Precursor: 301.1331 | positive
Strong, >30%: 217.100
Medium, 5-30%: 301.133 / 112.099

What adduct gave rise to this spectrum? [M+H]+. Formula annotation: C12H20N4O3S. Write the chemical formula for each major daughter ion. 217.100 C9H17N2O2S+; 112.099 C6H12N2+. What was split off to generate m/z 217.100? C3H4N2O. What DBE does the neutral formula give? 5. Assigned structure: Cc1nc(CN2CCCN(S(=O)(=O)C3CC3)CC2)no1. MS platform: Orbitrap ID-X. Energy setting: 20% (normalized).
